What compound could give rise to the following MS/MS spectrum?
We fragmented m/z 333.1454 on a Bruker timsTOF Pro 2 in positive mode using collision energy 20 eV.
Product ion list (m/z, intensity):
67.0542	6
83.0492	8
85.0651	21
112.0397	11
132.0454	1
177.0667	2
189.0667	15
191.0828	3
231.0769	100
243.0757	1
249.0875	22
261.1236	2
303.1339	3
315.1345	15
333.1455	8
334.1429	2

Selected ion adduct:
[M+H]+
Which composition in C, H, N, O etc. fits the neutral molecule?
C17H20N2O5
Which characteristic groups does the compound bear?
carboxylic acid; amide; nitrile; benzene ring
Structure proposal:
N#Cc1ccc(OCC(=O)N(CCC(=O)O)C2CCOCC2)cc1
